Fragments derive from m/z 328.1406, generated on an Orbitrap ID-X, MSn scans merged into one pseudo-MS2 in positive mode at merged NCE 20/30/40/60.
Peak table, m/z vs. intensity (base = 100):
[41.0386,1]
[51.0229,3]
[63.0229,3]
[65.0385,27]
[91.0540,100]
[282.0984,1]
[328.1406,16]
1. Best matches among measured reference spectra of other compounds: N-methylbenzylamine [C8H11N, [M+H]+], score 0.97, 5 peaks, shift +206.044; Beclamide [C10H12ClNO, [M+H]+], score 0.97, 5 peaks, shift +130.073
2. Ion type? [M+H]+
3. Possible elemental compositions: C16H17N5O3 (+0.6 ppm), C9H23ClN7O2P (-1.9 ppm), C10H23Cl2N7O (-2.4 ppm), C13H18FN5O4 (-2.9 ppm), C12H21F3N3O2P (+3.0 ppm); 21 CHNOPSFCl formulas within 5 ppm
4. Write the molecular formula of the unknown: C16H17N5O3
5. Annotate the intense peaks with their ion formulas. 91.0540 C7H7+
6. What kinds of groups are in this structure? ester, benzene ring, pyrimidine
7. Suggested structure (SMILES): CCOC(=O)C(C)n1cnc2c(nnn2Cc2ccccc2)c1=O
